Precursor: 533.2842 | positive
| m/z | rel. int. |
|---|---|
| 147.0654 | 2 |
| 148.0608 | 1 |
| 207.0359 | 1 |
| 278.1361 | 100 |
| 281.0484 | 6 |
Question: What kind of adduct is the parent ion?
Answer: [2M+Na]+
Question: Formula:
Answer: C13H21NO4
Question: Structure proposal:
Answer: C1CC(CC(=O)O)CCN1C(=O)C1(O)CCCC1
Question: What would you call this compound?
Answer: 2-[1-(1-hydroxycyclopentanecarbonyl)piperidin-4-yl]acetic acid
Question: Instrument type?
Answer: Bruker timsTOF Pro 2
Question: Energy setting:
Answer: 40 eV
Question: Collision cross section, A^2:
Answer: 219.9
